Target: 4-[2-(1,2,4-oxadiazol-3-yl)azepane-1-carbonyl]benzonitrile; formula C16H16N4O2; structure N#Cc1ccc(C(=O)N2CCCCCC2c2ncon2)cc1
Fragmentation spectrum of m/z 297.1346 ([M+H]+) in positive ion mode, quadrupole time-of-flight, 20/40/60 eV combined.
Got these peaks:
297.1363 <4> = C16H17N4O2+ | 269.1394 <2> = C15H17N4O+ | 227.1188 <36> = C14H15N2O+ | 130.0293 <100> = C8H4NO+ | 102.0344 <68> = C7H4N+ | 75.0234 <6> = C6H3+
Collision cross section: 169.5
